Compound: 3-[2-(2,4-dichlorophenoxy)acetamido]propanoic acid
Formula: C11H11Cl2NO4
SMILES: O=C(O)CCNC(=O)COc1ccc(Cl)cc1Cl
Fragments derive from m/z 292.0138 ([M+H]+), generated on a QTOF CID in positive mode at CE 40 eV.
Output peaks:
# Product m/z,Abundance,Annotation
108.9853,3,C6H2Cl+
111.0002,25,C6H4Cl+
112.0077,2,C6H5Cl+
112.0400,5,C5H6NO2+
144.9622,10,C6H3Cl2+
146.9778,21,C6H5Cl2+
174.9728,100,C7H5Cl2O+
203.9998,3,C8H8Cl2NO+
Collision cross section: 163.1
